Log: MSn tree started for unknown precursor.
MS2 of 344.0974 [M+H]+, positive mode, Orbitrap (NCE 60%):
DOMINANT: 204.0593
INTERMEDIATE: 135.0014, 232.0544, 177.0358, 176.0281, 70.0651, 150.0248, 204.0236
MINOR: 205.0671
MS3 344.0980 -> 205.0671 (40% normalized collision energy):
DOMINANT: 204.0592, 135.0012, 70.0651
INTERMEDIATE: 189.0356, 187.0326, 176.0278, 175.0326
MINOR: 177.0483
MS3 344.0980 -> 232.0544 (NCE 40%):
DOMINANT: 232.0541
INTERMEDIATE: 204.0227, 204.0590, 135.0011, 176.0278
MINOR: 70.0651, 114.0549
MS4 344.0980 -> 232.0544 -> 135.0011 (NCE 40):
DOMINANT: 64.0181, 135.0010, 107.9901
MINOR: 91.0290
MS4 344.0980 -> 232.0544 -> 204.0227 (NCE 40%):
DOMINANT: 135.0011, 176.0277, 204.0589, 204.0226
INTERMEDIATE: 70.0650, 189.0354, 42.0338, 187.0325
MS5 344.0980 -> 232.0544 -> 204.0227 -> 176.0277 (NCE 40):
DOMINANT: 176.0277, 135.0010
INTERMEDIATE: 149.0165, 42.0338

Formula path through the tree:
C16H15FN5OS+ -(C5H5FN2)-> C11H10N3OS+ -(C5H7NO)-> C6H3N2S+
C16H15FN5OS+ -(C5H5FN2)-> C11H10N3OS+ -(C2H4)-> C9H6N3OS+ -(CO)-> C8H6N3S+
Formula: C16H14FN5OS
Smiles: O=C(Nc1ccncc1F)C1CCCN1c1ncnc2sccc12
